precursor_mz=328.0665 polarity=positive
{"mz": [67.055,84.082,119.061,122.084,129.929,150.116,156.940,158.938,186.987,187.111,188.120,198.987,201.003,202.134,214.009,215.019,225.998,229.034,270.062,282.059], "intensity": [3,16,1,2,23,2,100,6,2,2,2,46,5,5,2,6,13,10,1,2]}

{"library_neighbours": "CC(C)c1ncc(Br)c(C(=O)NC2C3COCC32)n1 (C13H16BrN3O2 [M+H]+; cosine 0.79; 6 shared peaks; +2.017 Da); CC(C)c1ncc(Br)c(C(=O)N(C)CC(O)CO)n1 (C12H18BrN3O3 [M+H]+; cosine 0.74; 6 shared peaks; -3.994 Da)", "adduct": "[M+H]+", "neutral_mass": "327.0582", "formula": "C13H18BrN3O2", "rdbe": "6", "smiles": "CC(C)c1ncc(Br)c(C(=O)NC2(CCO)CC2)n1", "name": "5-bromo-N-[1-(2-hydroxyethyl)cyclopropyl]-2-(propan-2-yl)pyrimidine-4-carboxamide", "instrument": "Bruker timsTOF Pro 2", "collision_energy": "40 eV", "ccs": "167.4"}
